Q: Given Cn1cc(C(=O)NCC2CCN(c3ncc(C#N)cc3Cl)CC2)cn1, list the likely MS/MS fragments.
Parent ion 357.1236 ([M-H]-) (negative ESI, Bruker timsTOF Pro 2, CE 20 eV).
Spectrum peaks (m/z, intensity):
Peak m/z	Abundance %	ion
357.1228	100	C17H18ClN6O-
321.1468	3	C17H17N6O-
232.0709	9
232.0637	38
124.0536	5
